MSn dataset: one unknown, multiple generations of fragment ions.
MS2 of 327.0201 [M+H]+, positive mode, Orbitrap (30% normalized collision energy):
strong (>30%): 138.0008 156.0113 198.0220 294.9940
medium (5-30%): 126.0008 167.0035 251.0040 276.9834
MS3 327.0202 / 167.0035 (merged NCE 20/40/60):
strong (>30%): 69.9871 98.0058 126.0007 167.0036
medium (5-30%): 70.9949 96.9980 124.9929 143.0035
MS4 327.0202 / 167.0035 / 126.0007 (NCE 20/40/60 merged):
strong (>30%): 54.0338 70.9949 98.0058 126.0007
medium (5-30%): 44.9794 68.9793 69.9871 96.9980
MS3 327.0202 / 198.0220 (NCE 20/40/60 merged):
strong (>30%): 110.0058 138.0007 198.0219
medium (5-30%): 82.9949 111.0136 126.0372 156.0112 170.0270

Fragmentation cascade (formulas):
C13H12ClN2O4S+, minus C5H4ClNO gives C8H8NO3S+
{"formula": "C13H11ClN2O4S", "smiles": "COC(=O)c1sccc1NC(=O)COc1cncc(Cl)c1"}
